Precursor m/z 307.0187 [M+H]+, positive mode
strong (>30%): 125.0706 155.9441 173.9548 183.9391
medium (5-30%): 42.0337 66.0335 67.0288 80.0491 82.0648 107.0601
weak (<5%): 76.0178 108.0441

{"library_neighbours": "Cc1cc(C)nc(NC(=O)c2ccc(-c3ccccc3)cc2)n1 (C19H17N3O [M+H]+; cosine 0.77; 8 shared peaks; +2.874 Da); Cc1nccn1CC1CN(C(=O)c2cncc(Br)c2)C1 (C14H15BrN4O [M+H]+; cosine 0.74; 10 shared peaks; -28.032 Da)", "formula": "C12H11BrN4O", "smiles": "c1ncc(C(=O)Nc2nc(C)cc(C)n2)cc1Br", "instrument": "Orbitrap ID-X", "collision_energy": "NCE 60%"}
